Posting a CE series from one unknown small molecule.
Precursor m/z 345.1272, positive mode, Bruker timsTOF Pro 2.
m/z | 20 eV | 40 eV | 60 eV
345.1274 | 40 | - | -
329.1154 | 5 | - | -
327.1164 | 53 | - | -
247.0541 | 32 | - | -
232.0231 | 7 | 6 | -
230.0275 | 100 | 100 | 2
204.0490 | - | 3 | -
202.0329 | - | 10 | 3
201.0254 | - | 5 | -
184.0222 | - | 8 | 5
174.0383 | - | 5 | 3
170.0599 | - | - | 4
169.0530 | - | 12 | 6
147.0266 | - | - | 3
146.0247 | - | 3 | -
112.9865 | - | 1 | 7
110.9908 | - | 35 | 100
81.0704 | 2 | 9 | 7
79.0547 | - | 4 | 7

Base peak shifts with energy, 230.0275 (C12H8NO2S+) first, then 110.9908 (C5H3OS+) at the top of the ramp.
adduct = [M+H]+
fragments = 327.1164 C18H19N2O2S+; 247.0541 C12H11N2O2S+; 230.0275 C12H8NO2S+; 202.0329 C11H8NOS+; 169.0530 C11H7NO+; 110.9908 C5H3OS+
formula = C18H20N2O3S
smiles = O=C(NC1CCC(O)CC1)c1cccc(NC(=O)c2cccs2)c1
